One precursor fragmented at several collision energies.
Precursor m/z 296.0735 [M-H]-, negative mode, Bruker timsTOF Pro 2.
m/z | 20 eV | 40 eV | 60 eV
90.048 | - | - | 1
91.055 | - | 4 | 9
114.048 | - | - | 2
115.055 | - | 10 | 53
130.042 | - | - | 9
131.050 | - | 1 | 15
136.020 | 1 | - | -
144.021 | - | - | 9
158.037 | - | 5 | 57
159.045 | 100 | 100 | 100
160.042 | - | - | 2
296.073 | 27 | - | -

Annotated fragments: 159.045 C10H7O2-; 158.037 C10H6O2-; 131.050 C9H7O-; 115.055 C9H7-
State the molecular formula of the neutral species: C17H12FNO3
Which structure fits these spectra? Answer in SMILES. Cc1ccc2oc(C(=O)Nc3ccc(F)cc3)cc(=O)c2c1
